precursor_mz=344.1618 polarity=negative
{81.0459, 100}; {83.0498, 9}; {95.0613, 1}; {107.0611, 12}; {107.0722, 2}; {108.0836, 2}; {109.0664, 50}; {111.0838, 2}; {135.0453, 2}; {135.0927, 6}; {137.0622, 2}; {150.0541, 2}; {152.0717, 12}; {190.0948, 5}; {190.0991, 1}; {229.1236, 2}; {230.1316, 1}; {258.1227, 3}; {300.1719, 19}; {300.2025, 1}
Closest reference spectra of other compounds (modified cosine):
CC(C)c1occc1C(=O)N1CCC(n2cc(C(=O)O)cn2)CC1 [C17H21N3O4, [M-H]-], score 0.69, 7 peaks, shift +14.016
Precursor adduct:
[M-H]-
Top-ranked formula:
C18H23N3O4
Formula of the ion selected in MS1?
C18H22N3O4-
MS2 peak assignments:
300.1719 C17H22N3O2-; 109.0664 C7H9O-; 81.0459 C4H5N2-
Degree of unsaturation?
9
Structure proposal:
Cc1c(C(=O)O)cnn1C1CCN(C(=O)c2occc2C(C)C)CC1
Which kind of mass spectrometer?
Bruker timsTOF Pro 2
Which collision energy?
40 eV
Collision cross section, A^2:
201.0
